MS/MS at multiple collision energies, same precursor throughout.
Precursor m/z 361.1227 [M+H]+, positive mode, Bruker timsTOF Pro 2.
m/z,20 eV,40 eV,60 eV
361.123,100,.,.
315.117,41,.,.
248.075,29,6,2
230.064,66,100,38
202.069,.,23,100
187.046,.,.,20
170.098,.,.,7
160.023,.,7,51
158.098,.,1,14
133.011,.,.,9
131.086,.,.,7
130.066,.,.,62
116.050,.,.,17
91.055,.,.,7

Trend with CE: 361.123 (C18H21N2O4S+) dominant early, 202.069 (C12H12NS+) dominant late.
{"fragments": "315.117 C17H19N2O2S+; 230.064 C13H12NOS+; 202.069 C12H12NS+; 187.046 C11H9NS+; 160.023 C9H6NS+", "formula": "C18H20N2O4S", "smiles": "C(=O)(O)C1COCCN1C(=O)c1csc(-c2ccc(C(C)C)cc2)n1", "name": "4-{2-[4-(propan-2-yl)phenyl]-1,3-thiazole-4-carbonyl}morpholine-3-carboxylic acid"}
